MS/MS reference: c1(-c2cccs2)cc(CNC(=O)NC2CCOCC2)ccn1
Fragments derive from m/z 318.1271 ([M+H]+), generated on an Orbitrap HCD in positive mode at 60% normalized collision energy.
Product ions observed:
MZ=162.0374|INT=4 "C9H8NS+"
MZ=174.0374|INT=2 "C10H8NS+"
MZ=175.0454|INT=23 "C10H9NS+"
MZ=189.0484|INT=5 "C10H9N2S+"
MZ=217.0434|INT=100 "C11H9N2OS+"
